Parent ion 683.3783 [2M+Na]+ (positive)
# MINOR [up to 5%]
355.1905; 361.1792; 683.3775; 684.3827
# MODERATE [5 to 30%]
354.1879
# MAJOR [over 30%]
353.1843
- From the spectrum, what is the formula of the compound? C19H26N2O3
- Which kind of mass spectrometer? Bruker timsTOF Pro 2
- Which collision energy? 20 eV
- Collision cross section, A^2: 261.7
